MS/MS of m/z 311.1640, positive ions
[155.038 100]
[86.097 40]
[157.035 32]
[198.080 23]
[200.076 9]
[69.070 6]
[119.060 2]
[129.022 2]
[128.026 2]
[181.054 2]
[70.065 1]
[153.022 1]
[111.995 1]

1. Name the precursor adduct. [M+H]+
2. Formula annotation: C15H23ClN4O
3. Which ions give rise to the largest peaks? 198.080 C9H13ClN3+, 155.038 C7H8ClN2+, 86.097 C5H12N+, 69.070 C5H9+
4. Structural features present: amide; primary amine; pyridine; piperazine; aryl chloride
5. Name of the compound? (2S,3S)-2-amino-1-[4-(3-chloropyridin-2-yl)piperazin-1-yl]-3-methylpentan-1-one
6. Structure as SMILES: CCC(C)C(N)C(=O)N1CCN(c2ncccc2Cl)CC1
7. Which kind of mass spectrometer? Bruker timsTOF Pro 2
8. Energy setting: 40 eV
9. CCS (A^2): 175.1
